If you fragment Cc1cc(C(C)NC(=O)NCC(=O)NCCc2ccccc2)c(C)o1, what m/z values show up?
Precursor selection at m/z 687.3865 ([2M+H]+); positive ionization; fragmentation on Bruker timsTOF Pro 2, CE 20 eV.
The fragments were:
BEGIN PEAKS
344.197=100.0
222.124=69.9
123.081=31.4
179.119=14.7
122.098=3.1
224.126=2.1
END PEAKS
